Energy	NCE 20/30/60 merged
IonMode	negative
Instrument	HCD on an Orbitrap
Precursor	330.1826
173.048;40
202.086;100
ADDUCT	[M-H]-
FORMULA	C18H25N3O3
SMILES	CCOc1ccc(C2CC2NC(=O)N2CC(=O)N(C)C(C)C2)cc1
